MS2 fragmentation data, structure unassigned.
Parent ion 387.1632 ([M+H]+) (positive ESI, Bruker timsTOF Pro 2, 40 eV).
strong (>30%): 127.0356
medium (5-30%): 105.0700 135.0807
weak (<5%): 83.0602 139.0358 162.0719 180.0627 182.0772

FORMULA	C20H20F2N4O2
GROUPS	amide; methoxy; benzene ring; aryl fluoride
SMILES	COc1cccc(CCNC(=O)c2nnn(Cc3ccc(F)cc3F)c2C)c1
